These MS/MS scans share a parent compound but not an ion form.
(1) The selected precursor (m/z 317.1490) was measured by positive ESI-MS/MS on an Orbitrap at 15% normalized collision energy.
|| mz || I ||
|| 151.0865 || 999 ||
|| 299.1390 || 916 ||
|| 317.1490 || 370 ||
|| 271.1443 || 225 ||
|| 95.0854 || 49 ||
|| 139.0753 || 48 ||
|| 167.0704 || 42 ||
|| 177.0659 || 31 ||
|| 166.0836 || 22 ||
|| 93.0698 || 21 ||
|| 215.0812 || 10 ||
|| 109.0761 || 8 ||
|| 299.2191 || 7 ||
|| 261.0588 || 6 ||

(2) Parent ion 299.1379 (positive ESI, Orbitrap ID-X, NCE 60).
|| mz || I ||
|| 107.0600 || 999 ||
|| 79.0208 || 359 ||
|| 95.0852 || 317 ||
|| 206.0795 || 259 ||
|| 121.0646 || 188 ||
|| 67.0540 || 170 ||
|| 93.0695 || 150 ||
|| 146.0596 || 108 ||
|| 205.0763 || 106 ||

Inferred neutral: 316.1417 from 317.1490 as [M+H]+, 316.1412 from 299.1379 as [M+H-H2O]+
formula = C17H20N2O4
fragments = from the [M+H-H2O]+ precursor, 121.0646 C8H9O+; 107.0600 C6H7N2+; 95.0852 C7H11+; 93.0695 C7H9+; 67.0540 C5H7+
smiles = CC(=O)Nc1ccc(NC(=O)C2CC(C)=CCC2C(=O)O)cc1
